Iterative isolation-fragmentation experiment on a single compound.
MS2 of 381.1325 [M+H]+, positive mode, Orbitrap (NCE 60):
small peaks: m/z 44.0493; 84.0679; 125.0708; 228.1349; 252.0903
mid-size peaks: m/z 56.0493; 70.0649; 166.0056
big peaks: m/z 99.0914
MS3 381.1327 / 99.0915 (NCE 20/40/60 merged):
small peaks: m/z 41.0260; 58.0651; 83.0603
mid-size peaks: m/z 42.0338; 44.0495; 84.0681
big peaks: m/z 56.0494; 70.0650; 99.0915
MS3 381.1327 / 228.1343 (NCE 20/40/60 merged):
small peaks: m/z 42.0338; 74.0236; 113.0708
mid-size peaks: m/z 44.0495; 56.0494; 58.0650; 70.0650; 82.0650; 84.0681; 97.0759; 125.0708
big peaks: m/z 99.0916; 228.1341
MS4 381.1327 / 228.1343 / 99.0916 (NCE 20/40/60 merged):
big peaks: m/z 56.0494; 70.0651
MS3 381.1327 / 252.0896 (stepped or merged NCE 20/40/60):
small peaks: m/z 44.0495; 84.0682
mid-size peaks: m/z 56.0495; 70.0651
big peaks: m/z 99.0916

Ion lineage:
C17H22ClN4O4+, minus C12H11ClN2O4 gives C5H11N2+
C17H22ClN4O4+, minus C7H4ClNO gives C10H18N3O3+, minus C5H7NO3 gives C5H11N2+
C17H22ClN4O4+, minus C5H7NO3 gives C12H15ClN3O+
1. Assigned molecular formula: C17H21ClN4O4
2. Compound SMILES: CCOC(=O)CNC(=O)N1CCN(Cc2nc3ccc(Cl)cc3o2)CC1
3. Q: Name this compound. ETHYL 2-({4-[(6-CHLORO-1,3-BENZOXAZOL-2-YL)METHYL]PIPERAZINE-1-CARBONYL}AMINO)ACETATE
